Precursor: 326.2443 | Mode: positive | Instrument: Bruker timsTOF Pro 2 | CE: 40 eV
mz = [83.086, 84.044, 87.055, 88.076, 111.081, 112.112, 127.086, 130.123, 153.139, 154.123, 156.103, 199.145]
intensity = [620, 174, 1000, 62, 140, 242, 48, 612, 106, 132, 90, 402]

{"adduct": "[M+H]+", "neutral_mass": "325.2365", "precursor_ion": "C17H32N3O3+", "fragments": "199.145 C10H19N2O2+, 130.123 C7H16NO+, 112.112 C7H14N+, 87.055 C3H7N2O+, 83.086 C6H11+", "formula": "C17H31N3O3", "rdbe": "4", "groups": "amide, urea, morpholine", "smiles": "C(=O)(CC1CCCC1)NCCNC(=O)N1CC(C)OC(CC)C1"}
